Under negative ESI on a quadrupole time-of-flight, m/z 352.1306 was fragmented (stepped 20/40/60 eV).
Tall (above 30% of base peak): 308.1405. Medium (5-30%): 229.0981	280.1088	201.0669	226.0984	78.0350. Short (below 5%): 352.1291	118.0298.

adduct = [M-H]-
formula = C19H19N3O4
neutral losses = CO2 (carbon dioxide) to 308.1405
rdbe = 12
smiles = O=C(Nc1cccc(CNC(=O)C2(C(=O)O)CCC2)c1)c1ccncc1
name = 1-({[3-(pyridine-4-amido)phenyl]methyl}carbamoyl)cyclobutane-1-carboxylic acid
